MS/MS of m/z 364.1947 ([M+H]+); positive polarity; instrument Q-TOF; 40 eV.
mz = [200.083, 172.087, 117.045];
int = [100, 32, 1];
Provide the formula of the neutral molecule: C18H23F2N5O. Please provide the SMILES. C1CCN(C(=O)c2ccc(-c3n[nH]c(CC)n3)cc2)CCN1CC(F)F.
